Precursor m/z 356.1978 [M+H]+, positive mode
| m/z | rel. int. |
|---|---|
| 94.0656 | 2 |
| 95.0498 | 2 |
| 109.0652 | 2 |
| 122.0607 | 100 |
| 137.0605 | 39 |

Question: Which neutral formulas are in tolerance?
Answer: C17H32ClF2NS (-1.9 ppm), C20H25N3O3 (+2.6 ppm), C12H29N5O5S (+4.5 ppm), C14H30ClN3O5 (+8.8 ppm); 42 CHNOPSFCl formulas within 10 ppm
Question: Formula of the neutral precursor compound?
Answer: C20H25N3O3
Question: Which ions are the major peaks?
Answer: 137.0605 C8H9O2+; 122.0607 C7H8NO+
Question: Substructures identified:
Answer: amide; piperazine; pyrrolidine; furan
Question: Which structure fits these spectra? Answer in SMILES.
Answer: c1(C)oc(C)c(C)c1C(=O)N1CC2CC1CN2C(=O)c1cc(C)n(C)c1
Question: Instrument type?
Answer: Bruker timsTOF Pro 2
Question: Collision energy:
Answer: 40 eV
Question: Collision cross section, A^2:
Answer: 190.2
